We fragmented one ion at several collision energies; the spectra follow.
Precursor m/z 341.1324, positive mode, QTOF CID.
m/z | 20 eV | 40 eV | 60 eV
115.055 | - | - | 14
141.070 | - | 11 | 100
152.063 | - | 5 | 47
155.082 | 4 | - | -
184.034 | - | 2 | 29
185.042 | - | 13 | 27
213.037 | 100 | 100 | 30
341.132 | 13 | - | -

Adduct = [M+H]+
Fragments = 213.037 C13H9OS+; 185.042 C12H9S+; 184.034 C12H8S+
Formula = C19H20N2O2S
Smiles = CCNC(=O)C1CN(C(=O)c2cc3c(s2)-c2ccccc2CC3)C1
